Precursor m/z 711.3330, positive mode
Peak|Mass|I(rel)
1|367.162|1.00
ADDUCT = [2M+Na]+
FORMULA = C17H23F3N2O2
RDBE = 6
INSTRUMENT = Bruker timsTOF Pro 2
COLLISION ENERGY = stepped 20/40/60 eV
CCS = 260.4
